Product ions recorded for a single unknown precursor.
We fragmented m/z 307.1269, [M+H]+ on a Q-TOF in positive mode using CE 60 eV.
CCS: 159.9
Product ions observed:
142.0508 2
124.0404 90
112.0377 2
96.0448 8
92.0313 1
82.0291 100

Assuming [M+H]+, subtracting the adduct gives 307.1269 - 1.0073 = 306.1196 Da for the neutral.
Formula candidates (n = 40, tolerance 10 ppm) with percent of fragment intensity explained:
C13H17F3N2O3 +1.6 ppm, 100%
C11H14N8O3 +2.4 ppm, 100%
C9H19N6O4P -3.0 ppm, 100%
C10H19ClN6O3 -3.6 ppm, 100%
C10H18N4O7 +6.8 ppm, 100%
Fragment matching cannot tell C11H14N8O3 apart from C13H17F3N2O3; the correct formula is C13H17F3N2O3 (+1.6 ppm, RDBE 5).
Top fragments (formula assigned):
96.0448 C5H6NO+, loss of C8H12F3NO2
82.0291 C4H4NO+, loss of C9H14F3NO2
The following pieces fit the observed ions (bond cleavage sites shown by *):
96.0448 *c1nc(C)oc1C
With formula C13H17F3N2O3, the structure that explains the spectrum is Cc1nc(C(=O)N2CCCCC2C(O)C(F)(F)F)c(C)o1.
